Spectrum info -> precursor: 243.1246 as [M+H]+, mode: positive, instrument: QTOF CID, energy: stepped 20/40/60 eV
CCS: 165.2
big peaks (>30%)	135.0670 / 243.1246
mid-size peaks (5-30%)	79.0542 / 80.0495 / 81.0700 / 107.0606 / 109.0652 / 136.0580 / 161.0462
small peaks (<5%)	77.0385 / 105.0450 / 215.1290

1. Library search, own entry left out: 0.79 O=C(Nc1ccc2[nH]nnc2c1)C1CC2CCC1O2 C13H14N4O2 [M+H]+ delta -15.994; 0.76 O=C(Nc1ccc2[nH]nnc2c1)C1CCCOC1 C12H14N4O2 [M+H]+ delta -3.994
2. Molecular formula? C13H14N4O
3. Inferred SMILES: O=C(Nc1ccc2[nH]nnc2c1)C1C2CCCC21
